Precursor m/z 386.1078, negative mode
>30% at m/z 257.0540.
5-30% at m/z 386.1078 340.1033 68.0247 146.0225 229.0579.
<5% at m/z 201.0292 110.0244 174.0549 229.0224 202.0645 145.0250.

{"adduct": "[M+HCOO]-", "formula": "C14H14F3N5O2", "groups": "amide; alcohol; pyridine; pyrrolidine; trifluoromethyl", "smiles": "O=C(c1ccc(C(F)(F)F)cn1)N1CCC(O)(Cn2ccnn2)C1", "instrument": "Bruker timsTOF Pro 2", "collision_energy": "stepped 20/40/60 eV", "ccs": "191.2"}
